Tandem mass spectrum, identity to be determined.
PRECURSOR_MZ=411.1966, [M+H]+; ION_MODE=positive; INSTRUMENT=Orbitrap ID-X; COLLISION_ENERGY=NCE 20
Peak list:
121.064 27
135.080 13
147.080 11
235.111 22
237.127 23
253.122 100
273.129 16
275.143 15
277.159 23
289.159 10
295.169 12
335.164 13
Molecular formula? C22H28F2O5. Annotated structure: CC1CC2C3CC(F)C4=CC(=O)C=CC4(C)C3(F)C(O)CC2(C)C1(O)C(=O)CO.
